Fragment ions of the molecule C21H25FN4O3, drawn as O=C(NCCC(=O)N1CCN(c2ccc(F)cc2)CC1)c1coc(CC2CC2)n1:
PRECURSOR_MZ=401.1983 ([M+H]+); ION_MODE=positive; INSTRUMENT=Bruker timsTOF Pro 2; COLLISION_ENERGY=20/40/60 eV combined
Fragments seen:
M/Z|I(rel)
94.0658|2
122.0604|3
138.0718|8
149.0710|3
150.0558|100
167.0820|8
168.0678|6
179.0827|60
181.1142|38
192.0825|2
221.0932|93
235.1248|6
401.1991|38
